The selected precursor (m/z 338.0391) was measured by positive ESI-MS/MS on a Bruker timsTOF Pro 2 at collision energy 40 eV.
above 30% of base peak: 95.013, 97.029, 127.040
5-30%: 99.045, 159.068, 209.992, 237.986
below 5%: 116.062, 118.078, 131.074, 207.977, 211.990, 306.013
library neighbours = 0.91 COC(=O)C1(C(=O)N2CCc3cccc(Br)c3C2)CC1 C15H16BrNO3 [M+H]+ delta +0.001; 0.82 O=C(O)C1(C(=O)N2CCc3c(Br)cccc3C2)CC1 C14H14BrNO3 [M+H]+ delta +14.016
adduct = [M+H]+
formula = C15H16BrNO3
fragments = 209.992 C9H9BrN+; 159.068 C10H9NO+; 127.040 C6H7O3+; 97.029 C5H5O2+; 95.013 C5H3O2+
smiles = COC(=O)C1(C(=O)N2CCc3ccc(Br)cc3C2)CC1
